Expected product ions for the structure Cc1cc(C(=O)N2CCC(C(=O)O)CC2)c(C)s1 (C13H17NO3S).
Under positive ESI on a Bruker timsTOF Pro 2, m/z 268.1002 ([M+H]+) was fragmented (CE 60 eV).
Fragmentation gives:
- + (below 5%): 82.030 [C4H4NO+]
- ++ (5-30%): 70.996 85.012
- +++ (above 30% of base peak): 111.027 [C6H7S+] 139.022 [C7H7OS+] 77.040 [C6H5+]
Ion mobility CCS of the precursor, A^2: 160.9
